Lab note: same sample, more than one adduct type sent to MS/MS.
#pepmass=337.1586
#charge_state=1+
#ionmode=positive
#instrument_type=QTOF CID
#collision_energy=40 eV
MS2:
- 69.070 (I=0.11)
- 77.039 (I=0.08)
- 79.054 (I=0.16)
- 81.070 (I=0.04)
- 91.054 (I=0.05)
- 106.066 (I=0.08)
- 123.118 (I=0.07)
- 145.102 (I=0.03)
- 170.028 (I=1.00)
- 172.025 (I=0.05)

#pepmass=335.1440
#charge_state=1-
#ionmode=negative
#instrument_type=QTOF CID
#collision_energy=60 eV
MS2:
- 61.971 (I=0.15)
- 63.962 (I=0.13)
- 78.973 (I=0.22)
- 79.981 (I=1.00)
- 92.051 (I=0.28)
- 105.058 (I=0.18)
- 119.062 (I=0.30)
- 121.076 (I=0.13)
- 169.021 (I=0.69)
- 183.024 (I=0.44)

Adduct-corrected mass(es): 336.1513 from 337.1586 as [M+H]+, 336.1513 from 335.1440 as [M-H]-.
formula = C17H24N2O3S
fragments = from the [M-H]- precursor, 169.021 C7H7NO2S-; 105.058 C7H7N-; 92.051 C6H6N-; 79.981 H2NO2S-; 78.973 HNO2S-
smiles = CC(C)=CC1C(C(=O)NCc2cccc(S(N)(=O)=O)c2)C1(C)C
